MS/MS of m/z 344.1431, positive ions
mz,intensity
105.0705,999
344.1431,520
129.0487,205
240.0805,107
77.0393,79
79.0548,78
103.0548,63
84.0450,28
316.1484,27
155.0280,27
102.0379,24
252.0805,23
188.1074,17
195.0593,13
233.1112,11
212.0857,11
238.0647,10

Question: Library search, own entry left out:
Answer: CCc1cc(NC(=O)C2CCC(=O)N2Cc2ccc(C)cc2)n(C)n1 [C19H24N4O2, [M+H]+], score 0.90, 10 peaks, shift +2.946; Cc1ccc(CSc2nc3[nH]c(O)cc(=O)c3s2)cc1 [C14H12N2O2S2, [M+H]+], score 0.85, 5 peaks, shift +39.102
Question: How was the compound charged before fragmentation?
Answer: [M+H]+
Question: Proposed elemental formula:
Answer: C18H21N3O2S
Question: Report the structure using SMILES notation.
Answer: CCc1ncsc1NC(=O)C1CCC(=O)N1Cc1ccc(C)cc1
Question: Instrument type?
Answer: Bruker timsTOF Pro 2
Question: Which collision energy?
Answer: stepped 20/40/60 eV
Question: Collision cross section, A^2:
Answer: 177.2
